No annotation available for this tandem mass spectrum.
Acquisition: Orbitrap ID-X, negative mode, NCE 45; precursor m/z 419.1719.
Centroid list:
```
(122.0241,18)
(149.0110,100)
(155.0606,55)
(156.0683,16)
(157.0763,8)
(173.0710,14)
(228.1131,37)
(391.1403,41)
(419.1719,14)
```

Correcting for [M-H]-, the parent compound comes out at 419.1719 + 1.0073 = 420.1792 Da.
Mass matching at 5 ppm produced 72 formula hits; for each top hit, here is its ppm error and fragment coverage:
C13H22F2N10O4 -0.4 ppm, 100%
C21H26F2N4OS -0.9 ppm, 94%
C23H24N4O4 -1.4 ppm, 100%
C14H26FN8O4P -1.6 ppm, 100%
Candidate C23H24N4O4 preferred (-1.4 ppm, RDBE 14); candidates such as C13H22F2N10O4 achieve the same coverage only with more heteroatom kinds.
Fragment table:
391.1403 C21H19N4O4-, loss of ethylene (C2H4)
228.1131 C13H14N3O-, loss of C10H9NO3
156.0683 C10H8N2-, loss of C13H15N2O4
155.0606 C10H7N2-, loss of C13H16N2O4
122.0241 C6H4NO2-, loss of C17H19N3O2
Fragment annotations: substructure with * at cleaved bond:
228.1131 *n1cc(-c2ccccc2)c(N2CCOCC2)n1
156.0683 *Cn1cc(-c2ccccc2)c(*)n1
155.0606 *Cn1cc(-c2ccccc2)c(*)n1
With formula C23H24N4O4, the structure that explains the spectrum is O=C(Cn1cc(-c2ccccc2)c(N2CCOCC2)n1)Nc1ccc2c(c1)OCCO2.
